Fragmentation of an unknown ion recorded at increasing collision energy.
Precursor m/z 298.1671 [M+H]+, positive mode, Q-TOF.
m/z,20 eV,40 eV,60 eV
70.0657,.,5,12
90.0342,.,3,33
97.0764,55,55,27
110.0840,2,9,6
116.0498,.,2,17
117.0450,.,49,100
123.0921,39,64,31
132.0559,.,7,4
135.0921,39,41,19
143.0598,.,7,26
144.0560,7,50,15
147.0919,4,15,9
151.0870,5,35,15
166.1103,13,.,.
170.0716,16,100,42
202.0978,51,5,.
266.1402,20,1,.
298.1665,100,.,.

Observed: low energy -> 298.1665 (C16H20N5O+) base peak; high energy -> 117.0450 (C7H5N2+) base peak.
Identify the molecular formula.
C16H19N5O
Which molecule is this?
5-[(2S,4R)-2-(4,5-dimethyl-1H-imidazol-2-yl)-4-methoxypyrrolidin-1-yl]pyridine-2-carbonitrile
Propose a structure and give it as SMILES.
COC1CC(c2nc(C)c(C)[nH]2)N(c2ccc(C#N)nc2)C1
